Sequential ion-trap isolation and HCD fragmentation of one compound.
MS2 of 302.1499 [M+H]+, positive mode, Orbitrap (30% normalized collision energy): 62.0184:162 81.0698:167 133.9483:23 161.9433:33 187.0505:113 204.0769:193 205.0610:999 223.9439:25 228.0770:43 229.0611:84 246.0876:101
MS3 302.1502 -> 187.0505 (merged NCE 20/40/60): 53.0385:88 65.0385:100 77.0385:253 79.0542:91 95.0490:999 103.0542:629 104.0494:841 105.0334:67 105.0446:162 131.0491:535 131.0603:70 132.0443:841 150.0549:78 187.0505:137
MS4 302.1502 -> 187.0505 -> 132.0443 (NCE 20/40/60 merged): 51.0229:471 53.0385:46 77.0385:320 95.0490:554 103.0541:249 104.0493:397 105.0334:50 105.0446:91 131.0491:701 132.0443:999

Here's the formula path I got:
C16H20N3O3+ -(C6H13NO)-> C10H7N2O2+ -(C2HNO)-> C8H6NO+
Q: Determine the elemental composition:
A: C16H19N3O3
Q: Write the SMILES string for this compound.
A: CC1(C)CC(NC(=O)c2cc(-c3ccccc3O)n[nH]2)CO1
